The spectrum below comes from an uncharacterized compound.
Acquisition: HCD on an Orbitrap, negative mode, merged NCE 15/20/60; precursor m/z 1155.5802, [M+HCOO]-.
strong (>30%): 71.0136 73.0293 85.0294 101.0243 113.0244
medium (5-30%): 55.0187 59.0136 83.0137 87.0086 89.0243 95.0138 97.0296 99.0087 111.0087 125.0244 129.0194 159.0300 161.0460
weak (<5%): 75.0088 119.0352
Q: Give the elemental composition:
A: C53H90O24
Q: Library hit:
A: Hosenkoside M
Q: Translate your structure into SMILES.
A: CC(COC1OC(CO)C(O)C(O)C1O)C1CCC2(CCC3(C)C(CCC4C5(C)CCC(OC6OC(CO)C(O)C(O)C6OC6OCC(O)C(O)C6O)C(C)(COC6OC(CO)C(O)C(O)C6O)C5CCC43C)C2O)CO1
